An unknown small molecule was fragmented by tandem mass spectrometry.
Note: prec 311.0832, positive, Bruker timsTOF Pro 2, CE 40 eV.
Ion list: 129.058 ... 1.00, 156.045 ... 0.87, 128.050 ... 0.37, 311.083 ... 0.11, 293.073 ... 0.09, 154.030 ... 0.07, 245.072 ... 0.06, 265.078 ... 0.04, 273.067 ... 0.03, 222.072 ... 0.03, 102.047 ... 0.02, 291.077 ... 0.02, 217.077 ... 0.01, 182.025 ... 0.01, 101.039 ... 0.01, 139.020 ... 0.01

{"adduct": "[M+H]+", "formula": "C17H11FN2O3", "smiles": "O=C(O)c1ccc(F)c(NC(=O)c2ccc3ncccc3c2)c1"}
